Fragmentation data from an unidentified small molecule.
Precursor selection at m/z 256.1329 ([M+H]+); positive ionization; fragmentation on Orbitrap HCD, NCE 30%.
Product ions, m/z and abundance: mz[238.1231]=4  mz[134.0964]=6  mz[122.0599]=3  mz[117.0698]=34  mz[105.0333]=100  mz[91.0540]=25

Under [M+H]+, neutral M equals 256.1329 - 1.0073 = 255.1256 Da.
We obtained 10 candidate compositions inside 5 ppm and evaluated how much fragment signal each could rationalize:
C6H15F2N7O2 +0.4 ppm, 98%
C16H17NO2 -1.2 ppm, 100%
C11H18ClN5 +2.2 ppm, 38%
C9H17N7S -3.9 ppm, 38%
C9H14FN7O +4.8 ppm, 98%
Parsimony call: C16H17NO2 (-1.2 ppm, RDBE 9) beats C6H15F2N7O2, which covers the fragments equally but needs more heteroatom kinds.
Fragment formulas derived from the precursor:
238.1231 C16H16NO+, loss of water (H2O)
134.0964 C9H12N+, loss of C7H6O2
117.0698 C9H9+, loss of C7H9NO2
105.0333 C7H5O+, loss of C9H13NO; benzoyl
91.0540 C7H7+, loss of C9H11NO2; benzyl/tropylium
Fragmentation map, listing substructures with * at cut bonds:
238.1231 *CC(Cc1ccccc1)NC(=O)c1ccccc1
134.0964 *CC(Cc1ccccc1)N*
117.0698 *CC(*)Cc1ccccc1
105.0333 *C(=O)c1ccccc1
Structural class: Benzene and substituted derivatives / Phenethylamines
Annotated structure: N-benzoylphenylalaninol (C16H17NO2), O=C(NC(CO)Cc1ccccc1)c1ccccc1
